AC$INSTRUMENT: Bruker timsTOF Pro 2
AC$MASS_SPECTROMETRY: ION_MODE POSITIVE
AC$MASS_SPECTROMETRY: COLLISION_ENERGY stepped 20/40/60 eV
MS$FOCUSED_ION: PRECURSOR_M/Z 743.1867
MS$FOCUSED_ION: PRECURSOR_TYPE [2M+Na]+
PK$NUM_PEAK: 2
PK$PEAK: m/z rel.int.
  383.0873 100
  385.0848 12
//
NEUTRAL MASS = 360.0978
FORMULA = C15H21FN2O3S2
